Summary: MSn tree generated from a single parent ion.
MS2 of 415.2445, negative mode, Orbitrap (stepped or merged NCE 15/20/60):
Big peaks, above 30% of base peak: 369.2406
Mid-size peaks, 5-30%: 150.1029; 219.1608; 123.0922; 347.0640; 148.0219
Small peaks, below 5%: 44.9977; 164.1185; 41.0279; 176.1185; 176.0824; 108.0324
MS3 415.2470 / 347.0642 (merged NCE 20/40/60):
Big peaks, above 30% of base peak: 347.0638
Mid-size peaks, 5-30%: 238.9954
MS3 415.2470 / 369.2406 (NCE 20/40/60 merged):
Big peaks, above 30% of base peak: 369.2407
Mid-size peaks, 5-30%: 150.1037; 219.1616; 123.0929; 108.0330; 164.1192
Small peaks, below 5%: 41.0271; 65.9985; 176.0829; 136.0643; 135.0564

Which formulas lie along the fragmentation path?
C21H31N6O3-, minus CH2O2 gives C20H29N6O-
{"adduct": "[M+HCOO]-", "formula": "C20H30N6O", "smiles": "Cc1cc(N2CCN(C(=O)c3cn[nH]c3C(C)(C)C)CC2)nc(C(C)C)n1"}
